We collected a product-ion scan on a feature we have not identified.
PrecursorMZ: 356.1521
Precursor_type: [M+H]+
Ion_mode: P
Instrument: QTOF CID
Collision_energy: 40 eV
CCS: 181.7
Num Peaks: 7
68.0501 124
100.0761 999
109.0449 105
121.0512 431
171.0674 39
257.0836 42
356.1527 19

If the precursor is [M+H]+, then M = 356.1521 - 1.0073 = 355.1448 Da.
Accurate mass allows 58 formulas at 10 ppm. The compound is C18H18FN5O2 (+1.0 ppm, 12 rings plus double bonds).
Working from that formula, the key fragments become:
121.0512 C5H5N4+, loss of C13H14FNO2
109.0449 C7H6F+, loss of C11H13N5O2; fluorobenzyl
100.0761 C5H10NO+, loss of C13H9FN4O
68.0501 C4H6N+, loss of C14H13FN4O2
Rough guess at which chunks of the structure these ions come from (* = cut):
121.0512 *c1nnc2cnccn12
109.0449 *Cc1ccc(F)cc1
100.0761 *C1CC(OC)CN1*
This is 2-(4-fluorophenyl)-1-[(2S,4R)-4-methoxy-2-{[1,2,4]triazolo[4,3-a]pyrazin-3-yl}pyrrolidin-1-yl]ethan-1-one (C18H18FN5O2): COC1CC(c2nnc3cnccn23)N(C(=O)Cc2ccc(F)cc2)C1
